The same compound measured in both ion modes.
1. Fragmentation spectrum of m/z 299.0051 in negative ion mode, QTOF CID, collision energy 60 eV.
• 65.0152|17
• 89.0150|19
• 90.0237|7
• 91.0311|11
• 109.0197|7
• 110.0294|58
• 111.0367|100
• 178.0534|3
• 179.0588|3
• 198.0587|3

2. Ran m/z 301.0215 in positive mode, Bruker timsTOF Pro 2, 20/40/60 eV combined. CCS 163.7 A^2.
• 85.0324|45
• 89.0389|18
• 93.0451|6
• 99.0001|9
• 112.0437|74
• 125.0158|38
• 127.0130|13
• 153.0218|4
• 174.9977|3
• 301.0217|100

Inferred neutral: 300.0124 from 299.0051 as [M-H]-; 300.0142 from 301.0215 as [M+H]+
What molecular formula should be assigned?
C12H10ClFN2O2S
Annotate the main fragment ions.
from the [M+H]+ precursor, 125.0158 C7H6Cl+; 93.0451 C5H5N2+; 89.0389 C7H5+
Give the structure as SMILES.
Cc1ccc(Cl)c(S(=O)(=O)Nc2ccncc2F)c1
